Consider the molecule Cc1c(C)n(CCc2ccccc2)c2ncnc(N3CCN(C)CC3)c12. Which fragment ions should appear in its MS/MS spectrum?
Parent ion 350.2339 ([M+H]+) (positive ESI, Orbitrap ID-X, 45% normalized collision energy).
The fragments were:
major [30-100%]:
293.1759
moderate [5-30%]:
84.0805 189.1132 202.1210
minor [0-5%]:
105.0697 319.1913 350.2326
